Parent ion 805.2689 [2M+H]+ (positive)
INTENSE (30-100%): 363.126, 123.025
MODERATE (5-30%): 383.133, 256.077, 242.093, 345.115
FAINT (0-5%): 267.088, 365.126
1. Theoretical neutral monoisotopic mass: 402.1304
2. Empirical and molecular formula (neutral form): C20H17F3N4O2
3. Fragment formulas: 363.126 C20H16FN4O2+, 345.115 C20H14FN4O+
4. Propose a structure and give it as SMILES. Cc1ccc(C(=O)Nc2c(C(F)F)n[nH]c2C)cc1NC(=O)c1ccccc1F
5. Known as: N-[3-(difluoromethyl)-5-methyl-1H-pyrazol-4-yl]-3-(2-fluorobenzamido)-4-methylbenzamide
6. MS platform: Bruker timsTOF Pro 2
7. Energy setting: 60 eV
8. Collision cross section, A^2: 286.9
